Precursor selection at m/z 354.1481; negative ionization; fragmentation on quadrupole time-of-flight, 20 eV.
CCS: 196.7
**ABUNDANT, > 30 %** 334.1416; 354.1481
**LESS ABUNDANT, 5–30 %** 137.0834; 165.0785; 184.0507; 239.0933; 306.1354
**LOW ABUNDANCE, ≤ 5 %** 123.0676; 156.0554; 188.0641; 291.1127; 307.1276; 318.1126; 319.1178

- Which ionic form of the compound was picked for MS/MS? [M-H]-
- Identify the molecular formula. C17H18FN7O
- Predicted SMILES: Cc1nnc2n1CC(C(=O)Nc1c[nH]nc1-c1ccccc1F)N(C)C2
